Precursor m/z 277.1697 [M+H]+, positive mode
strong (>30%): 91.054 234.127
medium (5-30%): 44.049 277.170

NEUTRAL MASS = 276.1626
FORMULA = C19H20N2
FRAGMENTS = 234.127 C17H16N+; 91.054 C7H7+; 44.049 C2H6N+
DIAGNOSTIC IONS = 91.054 = benzyl/tropylium
GROUPS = tertiary amine, benzene ring, indole
SMILES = CN1CCc2c(c3ccccc3n2Cc2ccccc2)C1
NAME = Mebhydrolin
INSTRUMENT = Orbitrap ID-X
COLLISION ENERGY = merged NCE 15/20/60
